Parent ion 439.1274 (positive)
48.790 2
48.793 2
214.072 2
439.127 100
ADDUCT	[M+H]+
CANDIDATE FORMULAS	C21H19ClN6O3 (-1.4 ppm), C17H25F2N2O5PS (+2.6 ppm), C20H21F6O2P (+4.1 ppm); 142 CHNOPSFCl formulas within 5 ppm
FORMULA	C21H19ClN6O3
SMILES	O=C(COc1ccc(Cl)cc1)N1CCN(c2ccc3nnc(-c4ccco4)n3n2)CC1
INSTRUMENT	Orbitrap ID-X
COLLISION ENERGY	NCE 20
